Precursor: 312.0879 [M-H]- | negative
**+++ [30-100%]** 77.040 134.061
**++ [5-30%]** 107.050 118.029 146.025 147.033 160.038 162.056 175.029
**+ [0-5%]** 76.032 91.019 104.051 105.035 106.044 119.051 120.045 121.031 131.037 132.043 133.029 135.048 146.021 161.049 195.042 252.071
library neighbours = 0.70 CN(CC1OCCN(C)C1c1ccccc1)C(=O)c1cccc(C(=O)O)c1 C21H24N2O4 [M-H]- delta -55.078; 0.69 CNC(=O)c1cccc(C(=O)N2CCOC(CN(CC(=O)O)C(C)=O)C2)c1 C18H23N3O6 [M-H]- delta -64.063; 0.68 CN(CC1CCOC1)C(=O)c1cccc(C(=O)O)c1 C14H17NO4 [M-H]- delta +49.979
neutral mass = 313.0950
formula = C17H15NO5
precursor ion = C17H14NO5-
fragments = 175.029 C9H5NO3-, 147.033 C8H5NO2-, 146.025 C8H4NO2-, 134.061 C8H8NO-, 121.031 C7H5O2-, 107.050 C7H7O-, 106.044 C7H6O-, 77.040 C6H5-
rdbe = 11
groups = carboxylic acid, amide, benzene ring
smiles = CN(Cc1ccc2c(c1)OCO2)C(=O)c1cccc(C(=O)O)c1
instrument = Bruker timsTOF Pro 2
collision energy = 40 eV
ccs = 178.2
